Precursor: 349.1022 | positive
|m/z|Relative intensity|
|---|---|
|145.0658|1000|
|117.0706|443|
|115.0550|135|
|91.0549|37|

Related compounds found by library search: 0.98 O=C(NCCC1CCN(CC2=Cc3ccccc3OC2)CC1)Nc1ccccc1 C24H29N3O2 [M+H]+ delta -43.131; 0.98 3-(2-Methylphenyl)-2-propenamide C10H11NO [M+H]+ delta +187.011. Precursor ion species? [M+H]+. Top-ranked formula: C17H17FN2O3S. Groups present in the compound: amide, aniline nitrogen, sulfonamide, benzene ring, aryl fluoride. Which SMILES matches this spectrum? CS(=O)(=O)Nc1cc(F)ccc1NC(=O)c1cccc2c1CCC2. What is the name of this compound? N-(4-fluoro-2-methanesulfonamidophenyl)-2,3-dihydro-1H-indene-4-carboxamide. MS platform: Bruker timsTOF Pro 2. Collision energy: 40 eV. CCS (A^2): 177.8.
